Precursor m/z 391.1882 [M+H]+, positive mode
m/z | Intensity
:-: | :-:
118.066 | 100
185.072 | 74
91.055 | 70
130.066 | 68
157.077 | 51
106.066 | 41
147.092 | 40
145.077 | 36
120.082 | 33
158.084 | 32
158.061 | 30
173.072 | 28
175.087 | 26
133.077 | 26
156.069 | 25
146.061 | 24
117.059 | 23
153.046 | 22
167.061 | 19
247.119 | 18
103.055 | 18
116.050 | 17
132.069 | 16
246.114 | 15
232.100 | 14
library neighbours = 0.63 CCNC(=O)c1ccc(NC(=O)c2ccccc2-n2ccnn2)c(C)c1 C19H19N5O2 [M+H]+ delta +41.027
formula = C21H22N6O2
fragments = 185.072 C11H9N2O+; 157.077 C10H9N2+; 130.066 C9H8N+; 118.066 C8H8N+; 91.055 C7H7+
rdbe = 14
smiles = CCNC(=O)N1CCc2ccc(NC(=O)c3cn(-c4cccc(C)c4)nn3)cc21
instrument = Bruker timsTOF Pro 2
collision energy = 60 eV
ccs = 197.0
